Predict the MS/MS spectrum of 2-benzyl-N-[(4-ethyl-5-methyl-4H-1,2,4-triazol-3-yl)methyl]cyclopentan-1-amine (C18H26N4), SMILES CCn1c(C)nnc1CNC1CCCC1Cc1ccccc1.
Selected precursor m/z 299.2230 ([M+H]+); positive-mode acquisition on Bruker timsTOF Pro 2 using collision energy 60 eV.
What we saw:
msms <- data.frame(x = c(84.0561, 91.0547, 112.0879, 115.0550, 129.0706, 131.0858, 96.0814, 116.0621, 128.0631, 117.0710, 124.0873, 142.0787),
  I = c(100, 88, 58, 10, 8, 6, 6, 6, 5, 4, 4, 3))
